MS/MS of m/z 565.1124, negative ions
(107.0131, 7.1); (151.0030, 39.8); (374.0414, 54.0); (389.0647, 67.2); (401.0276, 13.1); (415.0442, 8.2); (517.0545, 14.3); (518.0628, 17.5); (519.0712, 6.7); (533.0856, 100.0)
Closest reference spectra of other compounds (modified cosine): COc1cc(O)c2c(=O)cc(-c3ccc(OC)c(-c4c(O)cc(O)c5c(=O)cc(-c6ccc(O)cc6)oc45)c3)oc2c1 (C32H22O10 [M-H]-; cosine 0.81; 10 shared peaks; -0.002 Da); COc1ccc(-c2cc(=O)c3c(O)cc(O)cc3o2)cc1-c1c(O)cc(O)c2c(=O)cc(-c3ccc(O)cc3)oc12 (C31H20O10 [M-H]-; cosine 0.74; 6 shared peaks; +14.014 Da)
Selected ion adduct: [M-H]-
Exact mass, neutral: 566.1213
Deduce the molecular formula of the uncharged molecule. C32H22O10
Formula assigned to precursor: C32H21O10-
For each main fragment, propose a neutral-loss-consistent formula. 533.0856 C31H17O9-; 518.0628 C30H14O9-; 517.0545 C30H13O9-; 415.0442 C23H11O8-; 151.0030 C7H3O4-
npclassifier: Shikimates and Phenylpropanoids / Flavonoids / Flavones
Give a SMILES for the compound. COc1ccc(-c2cc(=O)c3c(O)cc(O)c(-c4cc(-c5cc(=O)c6c(O)cc(O)cc6o5)ccc4OC)c3o2)cc1
State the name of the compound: Isoginkgetin
Top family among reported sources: Ginkgoaceae
MS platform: Orbitrap ID-X
Collision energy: NCE 45%
